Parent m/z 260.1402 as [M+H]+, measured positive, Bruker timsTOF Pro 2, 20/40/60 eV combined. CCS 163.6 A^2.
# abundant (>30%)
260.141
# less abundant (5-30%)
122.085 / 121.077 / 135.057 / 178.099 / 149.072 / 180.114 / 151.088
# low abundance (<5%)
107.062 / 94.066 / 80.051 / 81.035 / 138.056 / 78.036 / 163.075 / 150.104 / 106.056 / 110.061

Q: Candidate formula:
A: C14H17N3O2
Q: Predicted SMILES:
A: CN(Cc1ccco1)C(=O)c1ccc(N(C)C)nc1
